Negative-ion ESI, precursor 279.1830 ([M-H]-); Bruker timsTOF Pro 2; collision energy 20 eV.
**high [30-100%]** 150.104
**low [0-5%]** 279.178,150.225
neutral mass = 280.1899
formula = C14H24N4O2
smiles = CCC(COC)NC(=O)Nc1cnc(C(C)(C)C)nc1
